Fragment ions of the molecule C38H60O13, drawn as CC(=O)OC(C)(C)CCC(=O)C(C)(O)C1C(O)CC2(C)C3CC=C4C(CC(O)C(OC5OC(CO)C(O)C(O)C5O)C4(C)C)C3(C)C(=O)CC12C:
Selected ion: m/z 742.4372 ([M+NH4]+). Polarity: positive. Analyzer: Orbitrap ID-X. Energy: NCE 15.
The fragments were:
<moz>113.096 467.316 485.327 503.337 665.389</moz>
<int>16 9 47 100 35</int>
<ion>"C7H13O+" "C30H43O4+" "C30H45O5+" "C30H47O6+" "C36H57O11+"</ion>
